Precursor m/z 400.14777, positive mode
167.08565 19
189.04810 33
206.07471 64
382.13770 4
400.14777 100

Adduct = [M+H]+
Formula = C24H21N3OS
Neutral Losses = H2O (water) to 382.13770
Class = Benzene and substituted derivatives / Diphenylmethanes
Smiles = c1sc(-c2ccccn2)nc1CCNC(=O)C(c1ccccc1)c1ccccc1
Instrument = Orbitrap ID-X
Collision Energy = 20% (normalized)
